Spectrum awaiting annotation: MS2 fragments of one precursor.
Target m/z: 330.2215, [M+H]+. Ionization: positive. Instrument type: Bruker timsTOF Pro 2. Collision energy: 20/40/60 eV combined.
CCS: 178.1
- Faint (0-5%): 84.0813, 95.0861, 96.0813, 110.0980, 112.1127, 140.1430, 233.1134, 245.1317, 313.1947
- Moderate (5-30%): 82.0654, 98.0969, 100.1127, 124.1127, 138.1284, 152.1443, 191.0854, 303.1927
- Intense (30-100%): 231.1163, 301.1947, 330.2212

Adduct [M+H]+ -> M = 330.2215 - 1.0073 = 329.2142 Da
Taking C16H31N3O2S from the 16 candidates at 10 ppm (+1.6 ppm error, RDBE 3).
Product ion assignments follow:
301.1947 C15H29N2O2S+, loss of CH3N
231.1163 C10H19N2O2S+, loss of C6H13N
138.1284 C9H16N+, loss of C7H16N2O2S
100.1127 C6H14N+, loss of C10H18N2O2S
98.0969 C6H12N+, loss of C10H20N2O2S
Proposed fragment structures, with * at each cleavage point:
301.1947 *C(C1CCN(S(=O)(=O)N2CCC(C)CC2)CC1)C(*)(C)C
231.1163 *S(=O)(=O)N1CCC(C2NCC2(C)C)CC1
100.1127 *N1CCC(C)CC1
98.0969 *N1CCC(C)CC1
Name: 4-(3,3-dimethylazetidin-2-yl)-1-[(4-methylpiperidin-1-yl)sulfonyl]piperidine; Formula: C16H31N3O2S; SMILES: C1CC(C)CCN1S(=O)(=O)N1CCC(C2NCC2(C)C)CC1
